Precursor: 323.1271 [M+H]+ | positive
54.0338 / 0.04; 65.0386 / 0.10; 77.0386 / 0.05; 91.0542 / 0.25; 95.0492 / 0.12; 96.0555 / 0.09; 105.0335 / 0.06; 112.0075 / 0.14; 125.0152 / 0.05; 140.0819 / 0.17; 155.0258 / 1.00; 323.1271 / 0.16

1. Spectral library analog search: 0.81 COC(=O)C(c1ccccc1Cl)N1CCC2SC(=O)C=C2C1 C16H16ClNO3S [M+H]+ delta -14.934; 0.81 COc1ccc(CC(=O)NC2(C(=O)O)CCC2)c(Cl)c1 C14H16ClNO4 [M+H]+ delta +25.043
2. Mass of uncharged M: 322.1197
3. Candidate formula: C15H19ClN4O2
4. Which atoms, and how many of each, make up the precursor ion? C15H20ClN4O2+
5. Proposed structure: COc1ccc(CNCc2nnc3n2CCOCC3)c(Cl)c1
6. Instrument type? Orbitrap ID-X, MSn scans merged into one pseudo-MS2
7. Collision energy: merged NCE 20/30/40/60
